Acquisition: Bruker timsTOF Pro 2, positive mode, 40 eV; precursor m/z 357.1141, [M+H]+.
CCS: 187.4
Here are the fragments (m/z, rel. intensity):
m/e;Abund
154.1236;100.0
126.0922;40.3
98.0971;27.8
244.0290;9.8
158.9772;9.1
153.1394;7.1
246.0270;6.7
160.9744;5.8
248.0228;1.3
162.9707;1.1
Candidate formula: C17H22Cl2N2O2
Groups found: amide; lactam; benzene ring; aryl chloride
Annotated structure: O=C(Cc1ccc(Cl)c(Cl)c1)NCCCN1CCCCCC1=O
